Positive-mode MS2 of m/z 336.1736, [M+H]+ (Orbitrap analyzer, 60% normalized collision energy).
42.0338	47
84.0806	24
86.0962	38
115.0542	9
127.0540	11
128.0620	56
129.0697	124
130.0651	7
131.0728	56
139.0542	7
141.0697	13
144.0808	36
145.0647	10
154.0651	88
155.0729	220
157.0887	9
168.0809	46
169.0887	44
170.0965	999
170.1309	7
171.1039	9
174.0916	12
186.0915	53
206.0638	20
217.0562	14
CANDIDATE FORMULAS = C16H27ClFNO3 (-0.1 ppm), C17H25N3O2S (-1.3 ppm), C10H25N9S2 (-3.3 ppm), C18H26NO3P (+3.9 ppm); 16 CHNOPSFCl formulas within 5 ppm
FORMULA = C17H25N3O2S
RDBE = 7
CLASS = Naphthalenes / Naphthalene sulfonic acids and derivatives
NAME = Dansylcadaverine
SMILES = C(N)CCCCNS(=O)(=O)c1cccc2c(N(C)C)cccc12
